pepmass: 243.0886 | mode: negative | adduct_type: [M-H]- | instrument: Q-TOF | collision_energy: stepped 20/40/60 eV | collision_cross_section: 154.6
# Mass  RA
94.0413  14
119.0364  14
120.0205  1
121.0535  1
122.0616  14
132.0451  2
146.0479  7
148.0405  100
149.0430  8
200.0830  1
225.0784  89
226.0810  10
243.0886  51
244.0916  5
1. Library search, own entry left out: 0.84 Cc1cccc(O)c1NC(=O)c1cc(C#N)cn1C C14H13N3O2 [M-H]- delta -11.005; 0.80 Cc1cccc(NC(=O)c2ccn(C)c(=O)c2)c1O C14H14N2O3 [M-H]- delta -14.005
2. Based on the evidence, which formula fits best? C12H12N4O2
3. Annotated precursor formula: C12H11N4O2-
4. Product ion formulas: 225.0784 C12H9N4O-, 148.0405 C8H6NO2-, 122.0616 C7H8NO-, 119.0364 C5H3N4-, 94.0413 C4H4N3-
5. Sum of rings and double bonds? 9
6. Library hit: 3-amino-N-(2-hydroxy-4-methylphenyl)pyrazine-2-carboxamide
7. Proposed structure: c1(N)nccnc1C(=O)Nc1ccc(C)cc1O
